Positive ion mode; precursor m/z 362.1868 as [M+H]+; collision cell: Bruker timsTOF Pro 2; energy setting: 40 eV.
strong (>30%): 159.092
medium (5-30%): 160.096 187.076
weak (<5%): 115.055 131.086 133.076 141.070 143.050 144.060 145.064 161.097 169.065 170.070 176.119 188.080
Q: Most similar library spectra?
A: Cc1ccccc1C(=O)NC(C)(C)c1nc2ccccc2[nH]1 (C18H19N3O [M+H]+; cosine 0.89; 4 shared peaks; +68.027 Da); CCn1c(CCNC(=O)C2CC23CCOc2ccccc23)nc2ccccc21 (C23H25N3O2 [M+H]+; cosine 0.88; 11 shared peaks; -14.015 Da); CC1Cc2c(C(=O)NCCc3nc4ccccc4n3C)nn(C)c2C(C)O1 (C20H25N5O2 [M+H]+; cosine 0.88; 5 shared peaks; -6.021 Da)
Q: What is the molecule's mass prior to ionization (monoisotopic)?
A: 361.1790
Q: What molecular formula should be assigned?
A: C22H23N3O2
Q: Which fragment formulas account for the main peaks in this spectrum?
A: 187.076 C12H11O2+; 169.065 C12H9O+; 159.092 C10H11N2+
Q: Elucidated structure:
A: CC(NC(=O)C1CC12CCOc1ccccc12)c1nc2ccccc2n1C
